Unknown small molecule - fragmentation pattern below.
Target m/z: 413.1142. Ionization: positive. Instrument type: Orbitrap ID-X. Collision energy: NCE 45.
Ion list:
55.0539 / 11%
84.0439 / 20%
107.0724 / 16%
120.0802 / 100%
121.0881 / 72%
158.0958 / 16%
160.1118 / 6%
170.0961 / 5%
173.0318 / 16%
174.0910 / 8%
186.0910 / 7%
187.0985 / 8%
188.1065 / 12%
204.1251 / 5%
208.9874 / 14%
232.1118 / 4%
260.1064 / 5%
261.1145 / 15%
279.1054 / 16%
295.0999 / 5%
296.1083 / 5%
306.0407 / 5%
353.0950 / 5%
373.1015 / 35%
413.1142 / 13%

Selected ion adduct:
[M+H]+
Formula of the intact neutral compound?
C19H19F3N2O3S
Annotation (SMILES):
Cc1ccc(N2CC(CNS(=O)(=O)c3cccc(C(F)(F)F)c3)CC2=O)cc1
